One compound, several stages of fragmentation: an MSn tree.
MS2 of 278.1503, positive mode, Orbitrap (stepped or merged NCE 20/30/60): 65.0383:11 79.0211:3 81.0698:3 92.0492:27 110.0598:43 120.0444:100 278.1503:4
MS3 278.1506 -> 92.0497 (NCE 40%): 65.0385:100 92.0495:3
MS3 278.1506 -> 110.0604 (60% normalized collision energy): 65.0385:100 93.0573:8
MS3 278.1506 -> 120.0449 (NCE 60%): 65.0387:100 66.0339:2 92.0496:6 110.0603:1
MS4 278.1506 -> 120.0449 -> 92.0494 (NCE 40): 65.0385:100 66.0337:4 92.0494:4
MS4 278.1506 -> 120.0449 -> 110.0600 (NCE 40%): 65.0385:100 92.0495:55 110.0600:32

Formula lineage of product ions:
C14H20N3O3+ -(C8H14N2O3)-> C6H6N+
C14H20N3O3+ -(C7H14N2O2)-> C7H6NO+ -(CO)-> C6H6N+
Adduct: [M+NH4]+
Formula: C14H16N2O3
Smiles: C1OCC1(C)C(=O)Nc1cccc2c1CN(C)C2=O
